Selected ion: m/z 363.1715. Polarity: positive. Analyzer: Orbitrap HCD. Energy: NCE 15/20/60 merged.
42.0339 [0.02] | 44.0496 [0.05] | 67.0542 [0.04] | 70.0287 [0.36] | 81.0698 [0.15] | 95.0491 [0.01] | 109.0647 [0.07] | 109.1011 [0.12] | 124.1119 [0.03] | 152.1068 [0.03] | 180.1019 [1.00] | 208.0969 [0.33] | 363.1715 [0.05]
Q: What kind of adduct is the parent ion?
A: [M+H]+
Q: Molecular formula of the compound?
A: C19H23FN2O4
Q: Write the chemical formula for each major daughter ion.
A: 208.0969 C11H14NO3+; 180.1019 C10H14NO2+; 124.1119 C8H14N+; 109.0647 C7H9O+; 81.0698 C6H9+; 70.0287 C3H4NO+; 67.0542 C5H7+; 44.0496 C2H6N+
Q: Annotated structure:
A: CCOc1cc(F)ccc1NC(=O)C(C)N1C(=O)C2CCCCC2C1=O
